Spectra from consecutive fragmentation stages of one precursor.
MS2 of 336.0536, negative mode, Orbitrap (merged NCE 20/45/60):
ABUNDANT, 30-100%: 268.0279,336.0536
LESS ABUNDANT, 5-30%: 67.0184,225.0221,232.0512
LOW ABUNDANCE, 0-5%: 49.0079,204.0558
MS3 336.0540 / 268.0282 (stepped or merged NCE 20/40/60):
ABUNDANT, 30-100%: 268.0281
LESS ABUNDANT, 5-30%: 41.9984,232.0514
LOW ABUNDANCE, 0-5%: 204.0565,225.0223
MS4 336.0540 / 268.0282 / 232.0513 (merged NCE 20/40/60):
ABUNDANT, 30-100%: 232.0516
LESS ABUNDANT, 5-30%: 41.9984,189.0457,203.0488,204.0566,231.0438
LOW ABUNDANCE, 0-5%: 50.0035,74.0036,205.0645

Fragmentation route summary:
C18H11ClN3O2-, minus C4H4O gives C14H7ClN3O-, minus ClH gives C14H6N3O-
Question: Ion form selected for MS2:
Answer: [M-H]-
Question: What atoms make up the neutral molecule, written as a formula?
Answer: C18H12ClN3O2
Question: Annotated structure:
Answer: O=C(Nc1ccc(Cl)c(-c2nc3ccccc3[nH]2)c1)c1ccco1
